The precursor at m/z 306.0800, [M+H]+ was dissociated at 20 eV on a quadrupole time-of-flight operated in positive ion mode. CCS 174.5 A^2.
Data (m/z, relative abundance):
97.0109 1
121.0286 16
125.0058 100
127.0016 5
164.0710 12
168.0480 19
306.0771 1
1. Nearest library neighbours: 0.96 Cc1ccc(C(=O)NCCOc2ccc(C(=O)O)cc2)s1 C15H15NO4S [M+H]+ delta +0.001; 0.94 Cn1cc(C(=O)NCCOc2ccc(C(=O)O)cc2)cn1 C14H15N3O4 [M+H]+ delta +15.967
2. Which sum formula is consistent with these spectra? C15H15NO4S
3. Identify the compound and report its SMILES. Cc1cscc1C(=O)NCCOc1ccc(C(=O)O)cc1
